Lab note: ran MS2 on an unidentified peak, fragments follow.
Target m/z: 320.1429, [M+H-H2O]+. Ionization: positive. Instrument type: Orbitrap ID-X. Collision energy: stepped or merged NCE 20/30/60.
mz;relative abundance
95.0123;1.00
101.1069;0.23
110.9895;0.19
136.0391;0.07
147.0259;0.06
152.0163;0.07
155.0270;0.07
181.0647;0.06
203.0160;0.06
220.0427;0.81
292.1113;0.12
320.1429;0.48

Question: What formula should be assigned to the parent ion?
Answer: C16H22N3O2S+
Question: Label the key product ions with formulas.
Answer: 220.0427 C11H10NO2S+, 110.9895 C5H3OS+, 101.1069 C5H13N2+
Question: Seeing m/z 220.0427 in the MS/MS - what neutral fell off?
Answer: C5H12N2
Question: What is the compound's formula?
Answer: C16H23N3O3S
Question: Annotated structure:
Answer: CCN1CCN(S(=O)(=O)c2ccc(N3CCCC3=O)cc2)CC1
